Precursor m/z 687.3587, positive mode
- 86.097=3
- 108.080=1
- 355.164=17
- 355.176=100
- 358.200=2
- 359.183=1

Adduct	[2M+Na]+
Formula	C17H24N4O3
Smiles	COc1ccccc1C(NC(=O)CN(C)C(C)C)c1noc(C)n1
Instrument	Bruker timsTOF Pro 2
Collision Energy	40 eV
Ccs	268.5
